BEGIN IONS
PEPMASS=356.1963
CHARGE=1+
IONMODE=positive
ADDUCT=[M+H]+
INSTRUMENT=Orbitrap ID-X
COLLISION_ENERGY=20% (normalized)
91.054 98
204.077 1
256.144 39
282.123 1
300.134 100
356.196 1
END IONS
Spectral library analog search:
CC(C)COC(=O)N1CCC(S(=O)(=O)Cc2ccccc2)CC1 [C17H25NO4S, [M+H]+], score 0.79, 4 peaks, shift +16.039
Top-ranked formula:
C20H25N3O3
Note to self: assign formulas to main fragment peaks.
300.134 C16H18N3O3+, 256.144 C15H18N3O+, 91.054 C7H7+
Determine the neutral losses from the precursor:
C4H8 (butene) to 300.134
SMILES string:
CC(C)(C)n1nc(C2CCC(=O)C2)cc1NC(=O)OCc1ccccc1
